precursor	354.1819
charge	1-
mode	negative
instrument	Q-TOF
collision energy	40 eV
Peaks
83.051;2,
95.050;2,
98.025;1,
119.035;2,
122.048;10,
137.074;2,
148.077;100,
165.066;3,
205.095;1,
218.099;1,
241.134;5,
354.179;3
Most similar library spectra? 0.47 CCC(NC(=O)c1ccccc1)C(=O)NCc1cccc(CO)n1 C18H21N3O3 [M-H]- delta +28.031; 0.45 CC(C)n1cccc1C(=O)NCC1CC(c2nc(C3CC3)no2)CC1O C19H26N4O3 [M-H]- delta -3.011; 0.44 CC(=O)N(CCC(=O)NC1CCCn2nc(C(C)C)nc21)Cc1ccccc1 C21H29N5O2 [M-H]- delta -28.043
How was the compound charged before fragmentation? [M-H]-
Elemental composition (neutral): C20H25N3O3
Structure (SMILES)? CCc1ccccc1C(=O)NCC1CC(c2nc(C3CC3)no2)CC1O
